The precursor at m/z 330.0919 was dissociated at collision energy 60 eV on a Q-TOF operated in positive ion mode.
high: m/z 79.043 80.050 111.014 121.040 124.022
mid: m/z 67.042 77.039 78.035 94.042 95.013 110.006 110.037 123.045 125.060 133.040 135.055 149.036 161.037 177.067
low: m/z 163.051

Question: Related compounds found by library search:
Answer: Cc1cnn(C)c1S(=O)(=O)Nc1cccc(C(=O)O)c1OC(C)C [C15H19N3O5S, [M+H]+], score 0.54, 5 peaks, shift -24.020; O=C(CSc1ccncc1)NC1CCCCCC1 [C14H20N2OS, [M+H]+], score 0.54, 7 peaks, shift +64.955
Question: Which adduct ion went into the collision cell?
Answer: [M+H]+
Question: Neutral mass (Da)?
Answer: 329.0834
Question: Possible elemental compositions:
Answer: C16H13ClFN5 (+0.8 ppm), C13H14ClF2N5O (-2.6 ppm), C16H15N3O3S (+3.7 ppm), C9H16FN3O9 (-7.4 ppm), C13H16F5NOS (-8.1 ppm); 71 CHNOPSFCl formulas within 10 ppm
Question: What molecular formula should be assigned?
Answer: C16H15N3O3S
Question: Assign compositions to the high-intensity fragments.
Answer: 125.060 C7H9O2+, 124.022 C6H6NS+, 111.014 C5H5NS+, 80.050 C5H6N+, 79.043 C5H5N+
Question: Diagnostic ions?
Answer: 77.039 = phenyl
Question: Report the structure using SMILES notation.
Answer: c1(OC)ccc(-c2noc(CSc3ccncc3)n2)cc1OC
